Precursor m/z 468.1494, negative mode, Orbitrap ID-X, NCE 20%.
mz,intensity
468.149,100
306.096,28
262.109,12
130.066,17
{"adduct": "[M-H]-", "formula": "C21H27NO11", "fragments": "306.096 C15H16NO6-, 262.109 C14H16NO4-, 130.066 C9H8N-", "neutral_losses": "C6H10O5 (an anhydrohexose) to 306.096", "class": "Indolyl carboxylic acids and derivatives", "smiles": "O=C(O)Cc1cn(C2OCC(O)C(O)C2OC2OC(CO)C(O)C(O)C2O)c2ccccc12"}
